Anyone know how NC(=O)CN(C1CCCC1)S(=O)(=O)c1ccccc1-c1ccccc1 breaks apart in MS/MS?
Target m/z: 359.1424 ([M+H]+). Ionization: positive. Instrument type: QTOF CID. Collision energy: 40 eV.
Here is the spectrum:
217.0327 100
201.0379 8
200.0294 25
168.0575 24
166.0785 95
165.0709 11
153.0708 94
152.0618 17
